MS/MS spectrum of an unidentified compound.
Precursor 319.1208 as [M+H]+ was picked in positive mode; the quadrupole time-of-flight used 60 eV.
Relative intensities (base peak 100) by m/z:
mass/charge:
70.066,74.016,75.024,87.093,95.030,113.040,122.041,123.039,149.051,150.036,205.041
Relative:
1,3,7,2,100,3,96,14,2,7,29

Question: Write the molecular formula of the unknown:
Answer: C15H15FN4O3
Question: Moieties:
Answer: amide, lactam, phenol, benzene ring, pyrazole, aryl fluoride
Question: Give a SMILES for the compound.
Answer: CN(C(=O)c1nn(-c2ccc(F)cc2)cc1O)C1CCNC1=O
